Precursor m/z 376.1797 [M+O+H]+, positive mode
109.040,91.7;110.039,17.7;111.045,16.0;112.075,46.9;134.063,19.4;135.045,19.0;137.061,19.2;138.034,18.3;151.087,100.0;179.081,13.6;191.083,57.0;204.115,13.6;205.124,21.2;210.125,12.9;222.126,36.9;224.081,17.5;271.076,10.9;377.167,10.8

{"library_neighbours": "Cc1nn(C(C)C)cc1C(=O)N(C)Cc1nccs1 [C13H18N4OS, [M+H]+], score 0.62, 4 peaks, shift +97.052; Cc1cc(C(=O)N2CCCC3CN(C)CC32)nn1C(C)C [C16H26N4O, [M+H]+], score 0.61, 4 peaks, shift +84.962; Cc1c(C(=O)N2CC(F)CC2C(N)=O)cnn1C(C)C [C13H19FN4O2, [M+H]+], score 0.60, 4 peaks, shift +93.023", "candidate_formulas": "C19H26N3O2P (+3.5 ppm), C18H22FN5O2 (+4.9 ppm), C15H23F6N3 (-5.9 ppm), C14H25N5O6 (-8.3 ppm); 51 CHNOPSFCl formulas within 10 ppm", "formula": "C18H22FN5O2", "smiles": "CN1C(=O)CCC(CNC(=O)Cc2ncccc2F)C1c1cnn(C)c1", "instrument": "Bruker timsTOF Pro 2", "collision_energy": "20/40/60 eV combined", "ccs": "189.9"}
